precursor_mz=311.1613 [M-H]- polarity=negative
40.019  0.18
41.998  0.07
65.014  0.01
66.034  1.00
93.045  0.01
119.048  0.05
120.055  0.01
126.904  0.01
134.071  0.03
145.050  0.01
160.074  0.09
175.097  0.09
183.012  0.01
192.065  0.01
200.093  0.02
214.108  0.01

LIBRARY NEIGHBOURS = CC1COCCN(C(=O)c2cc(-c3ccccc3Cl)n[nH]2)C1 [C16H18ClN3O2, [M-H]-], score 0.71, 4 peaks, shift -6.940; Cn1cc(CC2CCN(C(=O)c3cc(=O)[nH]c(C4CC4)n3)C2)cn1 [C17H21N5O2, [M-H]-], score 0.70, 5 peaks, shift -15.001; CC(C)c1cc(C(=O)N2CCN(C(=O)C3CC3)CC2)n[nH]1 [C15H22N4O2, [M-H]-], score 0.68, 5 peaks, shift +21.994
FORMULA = C16H20N6O
FRAGMENTS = 175.097 C9H11N4-, 160.074 C8H8N4-, 66.034 C4H4N-, 41.998 CNO-, 40.019 C2H2N-
SMILES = Cc1nn(C)c(C)c1-c1cc(C(=O)NCCn2cccc2)[nH]n1
INSTRUMENT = Orbitrap ID-X
COLLISION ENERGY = NCE 60%
